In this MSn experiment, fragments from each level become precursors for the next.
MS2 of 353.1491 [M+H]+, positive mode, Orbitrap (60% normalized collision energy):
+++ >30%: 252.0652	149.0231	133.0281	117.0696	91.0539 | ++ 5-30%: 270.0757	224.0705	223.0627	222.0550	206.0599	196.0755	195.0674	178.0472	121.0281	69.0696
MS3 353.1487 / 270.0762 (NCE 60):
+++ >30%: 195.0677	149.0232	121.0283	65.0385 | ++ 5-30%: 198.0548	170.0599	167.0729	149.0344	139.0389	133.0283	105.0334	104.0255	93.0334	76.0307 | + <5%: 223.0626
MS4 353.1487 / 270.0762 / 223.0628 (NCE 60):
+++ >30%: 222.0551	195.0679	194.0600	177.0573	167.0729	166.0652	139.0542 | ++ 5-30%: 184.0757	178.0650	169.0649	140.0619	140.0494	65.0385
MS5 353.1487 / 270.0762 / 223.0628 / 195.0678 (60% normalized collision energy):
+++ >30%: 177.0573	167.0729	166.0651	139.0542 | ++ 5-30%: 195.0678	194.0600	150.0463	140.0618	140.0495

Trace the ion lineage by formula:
C20H21N2O4+, minus C5H9N gives C15H12NO4+, minus CH3O2 gives C14H9NO2+, minus CO gives C13H9NO+
Formula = C20H20N2O4
Smiles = C1CCN(C(=O)c2cccc(NC(=O)c3cccc(C(=O)O)c3)c2)CC1
